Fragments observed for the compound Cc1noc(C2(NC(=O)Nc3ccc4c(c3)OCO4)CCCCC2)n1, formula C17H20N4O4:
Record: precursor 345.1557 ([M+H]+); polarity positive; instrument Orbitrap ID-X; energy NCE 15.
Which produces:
HIGH, >30%: 98.0963 [C6H12N+],182.1288 [C9H16N3O+]. MID, 5-30%: 138.0549 [C7H8NO2+],345.1555 [C17H21N4O4+]. LOW, <5%: 208.1081 [C10H14N3O2+],165.1024 [C9H13N2O+].
